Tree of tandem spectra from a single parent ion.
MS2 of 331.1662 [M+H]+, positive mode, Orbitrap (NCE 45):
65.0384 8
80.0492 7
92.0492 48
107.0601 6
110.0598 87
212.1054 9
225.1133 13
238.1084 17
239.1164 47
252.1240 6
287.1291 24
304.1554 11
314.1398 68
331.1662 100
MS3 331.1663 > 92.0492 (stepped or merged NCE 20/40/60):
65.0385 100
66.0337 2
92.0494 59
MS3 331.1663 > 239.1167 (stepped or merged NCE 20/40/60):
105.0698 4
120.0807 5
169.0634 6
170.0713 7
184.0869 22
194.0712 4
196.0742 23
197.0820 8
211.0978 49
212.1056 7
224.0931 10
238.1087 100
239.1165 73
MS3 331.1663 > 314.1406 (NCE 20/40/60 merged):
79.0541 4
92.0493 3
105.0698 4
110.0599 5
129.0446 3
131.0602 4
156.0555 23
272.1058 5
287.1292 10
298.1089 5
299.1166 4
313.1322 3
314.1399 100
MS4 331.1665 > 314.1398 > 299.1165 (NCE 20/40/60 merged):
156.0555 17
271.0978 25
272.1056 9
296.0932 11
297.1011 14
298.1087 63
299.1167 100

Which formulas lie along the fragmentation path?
C19H19N6+ -(C13H13N5)-> C6H6N+
C19H19N6+ -(C6H6N)-> C13H13N5+
C19H19N6+ -(H3N)-> C19H16N5+ -(CH3)-> C18H13N5+
Q: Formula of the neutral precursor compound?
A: C19H18N6
Q: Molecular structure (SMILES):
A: Cc1ccc(-n2ncc3c(NCc4ccccn4)ncnc32)cc1C
Q: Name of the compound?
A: 1-(3,4-dimethylphenyl)-N-(pyridin-2-ylmethyl)-1H-pyrazolo[3,4-d]pyrimidin-4-amine
